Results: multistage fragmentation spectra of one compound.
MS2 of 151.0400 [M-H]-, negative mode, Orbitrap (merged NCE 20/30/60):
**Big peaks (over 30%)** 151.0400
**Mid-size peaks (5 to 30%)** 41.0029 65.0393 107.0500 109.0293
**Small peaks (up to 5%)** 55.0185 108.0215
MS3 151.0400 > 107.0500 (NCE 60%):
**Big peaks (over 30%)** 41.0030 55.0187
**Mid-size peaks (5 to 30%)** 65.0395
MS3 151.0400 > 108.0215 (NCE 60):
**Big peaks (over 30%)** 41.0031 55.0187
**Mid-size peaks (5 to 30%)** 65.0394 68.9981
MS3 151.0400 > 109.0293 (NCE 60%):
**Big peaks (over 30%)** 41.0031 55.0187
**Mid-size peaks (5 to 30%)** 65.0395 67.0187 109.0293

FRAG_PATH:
C8H7O3- -(CO2)-> C7H7O-
C8H7O3- -(C2H3O)-> C6H4O2-
C8H7O3- -(C2H2O)-> C6H5O2-
{"formula": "C8H8O3", "class": "Organooxygen compounds / Carbonyl compounds", "smiles": "CC(=O)c1cc(O)cc(O)c1", "name": "3',5'-Dihydroxyacetophenone"}
